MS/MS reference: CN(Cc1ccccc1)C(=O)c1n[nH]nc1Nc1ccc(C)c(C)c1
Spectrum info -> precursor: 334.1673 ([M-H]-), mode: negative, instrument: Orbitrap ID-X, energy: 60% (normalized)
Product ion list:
strong (>30%): 145.0763
medium (5-30%): 41.0027 [C2HO-] 42.0092 120.0811 [C8H10N-] 130.0654 [C9H8N-] 184.0632
weak (<5%): 85.0402 102.0342 [C7H4N-]
